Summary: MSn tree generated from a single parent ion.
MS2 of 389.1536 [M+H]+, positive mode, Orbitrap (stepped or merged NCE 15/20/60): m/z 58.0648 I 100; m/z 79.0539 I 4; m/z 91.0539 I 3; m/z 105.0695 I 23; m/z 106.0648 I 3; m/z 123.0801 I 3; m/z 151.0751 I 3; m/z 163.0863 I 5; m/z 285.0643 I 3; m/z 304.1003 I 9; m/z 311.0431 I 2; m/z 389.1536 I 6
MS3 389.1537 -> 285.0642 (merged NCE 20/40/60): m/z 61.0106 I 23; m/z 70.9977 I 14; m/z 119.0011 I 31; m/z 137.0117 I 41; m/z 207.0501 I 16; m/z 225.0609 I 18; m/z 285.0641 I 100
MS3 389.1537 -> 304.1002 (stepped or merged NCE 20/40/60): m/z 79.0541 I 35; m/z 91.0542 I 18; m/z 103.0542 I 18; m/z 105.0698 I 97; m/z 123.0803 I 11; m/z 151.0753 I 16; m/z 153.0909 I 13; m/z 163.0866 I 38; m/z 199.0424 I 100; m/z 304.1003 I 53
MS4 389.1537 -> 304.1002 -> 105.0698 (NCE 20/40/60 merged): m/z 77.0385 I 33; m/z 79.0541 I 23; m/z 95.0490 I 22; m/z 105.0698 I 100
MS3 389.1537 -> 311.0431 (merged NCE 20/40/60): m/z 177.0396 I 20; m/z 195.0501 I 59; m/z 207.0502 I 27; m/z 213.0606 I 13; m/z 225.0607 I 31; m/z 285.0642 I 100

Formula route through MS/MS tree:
C20H25N2O4S+ -(C4H7NO)-> C16H18NO3S+ -(C8H9NO3S)-> C8H9+
{"formula": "C20H24N2O4S", "smiles": "COc1c(C)cc(S(=O)(=O)Nc2ccc(CC(=O)NC3CC3)cc2)cc1C"}
